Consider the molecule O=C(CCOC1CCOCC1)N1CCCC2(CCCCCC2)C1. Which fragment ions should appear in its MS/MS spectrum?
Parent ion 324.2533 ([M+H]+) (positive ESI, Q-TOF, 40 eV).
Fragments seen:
- BIG PEAKS: 168.175 [C11H22N+]	222.186 [C14H24NO+]	240.196 [C14H26NO2+]
- MID-SIZE PEAKS: 95.087 [C7H11+]	194.154 [C12H20NO+]	252.197 [C15H26NO2+]
- SMALL PEAKS: 109.102 [C8H13+]	166.160 [C11H20N+]
CCS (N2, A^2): 185.6
